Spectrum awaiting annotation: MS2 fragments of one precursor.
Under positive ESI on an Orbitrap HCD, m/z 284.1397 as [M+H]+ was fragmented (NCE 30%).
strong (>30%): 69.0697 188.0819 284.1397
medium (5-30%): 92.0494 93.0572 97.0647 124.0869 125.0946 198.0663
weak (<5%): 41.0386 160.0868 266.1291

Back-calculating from [M+H]+, 284.1397 - 1.0073 yields a neutral mass of 283.1324 Da.
Tolerance 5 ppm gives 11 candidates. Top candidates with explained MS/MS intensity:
C8H19ClFN7O +0.2 ppm, 95%
C7H19FN7O2P +0.8 ppm, 97%
C16H17N3O2 +1.2 ppm, 100%
C11H18ClN7 +4.2 ppm, 95%
C16H17N3O2 is favoured by the fragmentation data (+1.2 ppm; RDBE 10).
Major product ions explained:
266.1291 C16H16N3O+, loss of water (H2O)
198.0663 C11H8N3O+, loss of C5H10O
188.0819 C10H10N3O+, loss of C6H8O
97.0647 C6H9O+, loss of C10H9N3O
93.0572 C6H7N+, loss of C10H11N2O2
92.0494 C6H6N+, loss of C10H12N2O2
69.0697 C5H9+, loss of C11H9N3O2
With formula C16H17N3O2, the structure that explains the spectrum is O=C(Nc1ccc(Oc2cnccn2)cc1)C1CCCC1.
